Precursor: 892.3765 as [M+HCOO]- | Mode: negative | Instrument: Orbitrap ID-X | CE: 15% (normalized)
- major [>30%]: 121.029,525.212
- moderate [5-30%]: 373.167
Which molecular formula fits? C46H57NO14
Precursor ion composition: C47H58NO16-
Interpreted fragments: 525.212 C29H33O9-
Assign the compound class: Lipids and lipid-like molecules > Prenol lipids
Candidate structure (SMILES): CCCCCC(=O)NC(c1ccccc1)C(O)C(=O)OC1CC2(O)C(OC(=O)c3ccccc3)C3C4(OC(C)=O)COC4CC(O)C3(C)C(=O)C(OC(C)=O)C(=C1C)C2(C)C
Give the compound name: Taxol C
Producer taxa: Taxus cuspidata, Taxus baccata and others
